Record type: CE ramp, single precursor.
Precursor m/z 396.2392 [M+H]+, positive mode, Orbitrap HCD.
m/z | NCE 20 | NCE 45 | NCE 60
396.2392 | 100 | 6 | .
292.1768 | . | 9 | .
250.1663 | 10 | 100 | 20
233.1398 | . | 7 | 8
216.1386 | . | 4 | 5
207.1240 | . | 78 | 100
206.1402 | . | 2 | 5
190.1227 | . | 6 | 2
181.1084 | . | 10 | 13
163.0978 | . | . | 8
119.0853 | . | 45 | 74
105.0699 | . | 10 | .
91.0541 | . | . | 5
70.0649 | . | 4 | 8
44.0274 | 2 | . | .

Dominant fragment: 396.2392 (C22H30N5O2+) at low energy, 207.1240 (C10H15N4O+) at high energy.
Question: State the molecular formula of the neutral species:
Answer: C22H29N5O2
Question: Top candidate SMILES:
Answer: CCc1cccc(CC(=O)N2CCN(c3cc(N4CCOCC4)ncn3)CC2)c1
